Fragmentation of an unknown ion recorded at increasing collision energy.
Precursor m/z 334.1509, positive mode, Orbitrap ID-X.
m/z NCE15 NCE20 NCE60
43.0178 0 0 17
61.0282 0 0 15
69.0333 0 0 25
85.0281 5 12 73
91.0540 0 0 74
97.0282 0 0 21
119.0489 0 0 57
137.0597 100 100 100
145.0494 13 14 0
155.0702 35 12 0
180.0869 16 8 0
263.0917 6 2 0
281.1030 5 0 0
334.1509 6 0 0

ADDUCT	[M+NH4]+
FRAGMENTS	155.0702 C8H11O3+; 145.0494 C6H9O4+; 137.0597 C8H9O2+; 119.0489 C8H7O+; 97.0282 C5H5O2+; 91.0540 C7H7+; 85.0281 C4H5O2+; 69.0333 C4H5O+
FORMULA	C14H20O8
SMILES	OCC1OC(Oc2ccc(CCO)cc2O)C(O)C(O)C1O
NAME	2-Hydroxy-4-(2-hydroxyethyl)phenyl-beta-D-glucopyranoside
REPORTED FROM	Olea europaea
